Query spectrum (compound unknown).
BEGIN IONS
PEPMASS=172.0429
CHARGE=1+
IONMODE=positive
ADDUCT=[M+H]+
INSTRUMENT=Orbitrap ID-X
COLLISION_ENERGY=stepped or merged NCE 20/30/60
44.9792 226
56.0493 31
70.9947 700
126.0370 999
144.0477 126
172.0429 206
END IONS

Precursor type [M+H]+; M(neutral) = 172.0429 - 1.0073 = 171.0356 Da.
Note: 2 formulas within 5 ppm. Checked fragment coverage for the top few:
C5H3F2N5 -0.2 ppm, 0%
C7H9NO2S +1.3 ppm, 100%
Peak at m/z 126.0370: consistent with C6H8NS+ from C7H9NO2S, impossible for C5H3F2N5.
Top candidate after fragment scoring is C7H9NO2S at +1.3 ppm with RDBE 4.
Working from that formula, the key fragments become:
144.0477 C6H10NOS+, loss of carbon monoxide (CO)
126.0370 C6H8NS+, loss of formic acid (or H2O + CO) (CH2O2)
Substructure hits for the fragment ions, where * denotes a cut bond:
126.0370 *Cc1csc(CC)n1
Result: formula C7H9NO2S, SMILES CCc1nc(CC(=O)O)cs1
